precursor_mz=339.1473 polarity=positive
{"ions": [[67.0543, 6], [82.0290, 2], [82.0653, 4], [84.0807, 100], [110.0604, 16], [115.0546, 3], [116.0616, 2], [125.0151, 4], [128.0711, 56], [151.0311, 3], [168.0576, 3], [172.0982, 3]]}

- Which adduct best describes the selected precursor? [M+H]+
- What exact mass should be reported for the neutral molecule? 338.1397
- Which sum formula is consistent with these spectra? C17H23ClN2O3
- What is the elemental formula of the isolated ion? C17H24ClN2O3+
- Which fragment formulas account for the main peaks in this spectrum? 168.0576 C9H11ClN+; 128.0711 C6H10NO2+; 125.0151 C7H6Cl+; 110.0604 C6H8NO+; 84.0807 C5H10N+; 82.0653 C5H8N+; 67.0543 C5H7+
- Tentative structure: O=C(NC1CC1c1cccc(Cl)c1)N1CCCC(OCCO)C1
- Structure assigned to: N-[2-(3-chlorophenyl)cyclopropyl]-3-(2-hydroxyethoxy)piperidine-1-carboxamide
- MS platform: Bruker timsTOF Pro 2
- CE: 40 eV
- CCS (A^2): 179.7
